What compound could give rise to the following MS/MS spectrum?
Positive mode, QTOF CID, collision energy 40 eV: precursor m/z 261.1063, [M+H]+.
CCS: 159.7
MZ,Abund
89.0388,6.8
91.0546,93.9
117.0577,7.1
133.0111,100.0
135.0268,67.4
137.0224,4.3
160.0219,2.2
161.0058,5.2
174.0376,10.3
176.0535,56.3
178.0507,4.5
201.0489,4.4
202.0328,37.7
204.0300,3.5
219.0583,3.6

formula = C14H16N2OS
smiles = Cc1nc(-c2ccccc2)c(C(=O)NC(C)C)s1
